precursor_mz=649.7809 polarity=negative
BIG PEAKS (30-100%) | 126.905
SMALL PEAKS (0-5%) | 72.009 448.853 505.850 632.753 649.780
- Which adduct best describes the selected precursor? [M-H]-
- What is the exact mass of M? 650.7901
- What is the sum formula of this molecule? C15H12I3NO4
- Write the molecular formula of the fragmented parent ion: C15H11I3NO4-
- Interpreted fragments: 126.905 I-, 72.009 C2H2NO2-
- Compound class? Carboxylic acids and derivatives / Amino acids, peptides, and analogues
- Which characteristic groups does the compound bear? carboxylic acid; phenol; primary amine; benzene ring
- Candidate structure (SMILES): NC(Cc1cc(I)c(Oc2ccc(O)c(I)c2)c(I)c1)C(=O)O
- Which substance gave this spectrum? liothyronine
- Taxa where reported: Homo sapiens
- MS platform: Orbitrap ID-X, MSn scans merged into one pseudo-MS2
- Energy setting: NCE 20/30/40/60 merged
